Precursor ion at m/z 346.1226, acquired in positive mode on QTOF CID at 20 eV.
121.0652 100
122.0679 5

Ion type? [M+H]+. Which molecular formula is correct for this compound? C17H19N3O3S. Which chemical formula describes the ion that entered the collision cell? C17H20N3O3S+. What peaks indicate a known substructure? 121.0652 = methoxybenzyl. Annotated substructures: amide; methoxy; benzene ring; thiazole. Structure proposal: C(C)(=O)Nc1nc(C(=O)N(Cc2ccc(OC)cc2)C2CC2)cs1.
